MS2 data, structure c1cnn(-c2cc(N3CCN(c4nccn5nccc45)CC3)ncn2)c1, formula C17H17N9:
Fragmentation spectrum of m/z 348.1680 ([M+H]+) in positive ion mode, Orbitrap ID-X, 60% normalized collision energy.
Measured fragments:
strong (>30%): 161.0821 187.0978 188.0930
medium (5-30%): 69.0446 93.0446 107.0604 132.0556 134.0712 136.0506 144.0556 214.1088
weak (<5%): 160.0866
